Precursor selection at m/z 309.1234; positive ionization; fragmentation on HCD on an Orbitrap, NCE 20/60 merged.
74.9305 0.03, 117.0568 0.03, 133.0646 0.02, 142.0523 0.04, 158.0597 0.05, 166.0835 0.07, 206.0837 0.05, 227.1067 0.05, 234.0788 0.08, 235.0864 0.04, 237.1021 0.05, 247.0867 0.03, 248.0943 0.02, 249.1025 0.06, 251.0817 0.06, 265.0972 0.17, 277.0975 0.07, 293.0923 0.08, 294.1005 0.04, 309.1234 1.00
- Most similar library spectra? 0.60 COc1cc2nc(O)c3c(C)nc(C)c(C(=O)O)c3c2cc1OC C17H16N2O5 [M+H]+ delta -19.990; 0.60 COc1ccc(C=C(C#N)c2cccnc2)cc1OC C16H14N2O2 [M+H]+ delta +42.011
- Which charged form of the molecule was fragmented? [M+H]+
- MolecularFormula: C18H16N2O3
- Peak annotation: 293.0923 C17H13N2O3+, 277.0975 C17H13N2O2+, 265.0972 C16H13N2O2+, 249.1025 C16H13N2O+, 234.0788 C15H10N2O+
- Elucidated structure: COc1ccc(-c2cncnc2-c2ccc(OC)cc2O)cc1
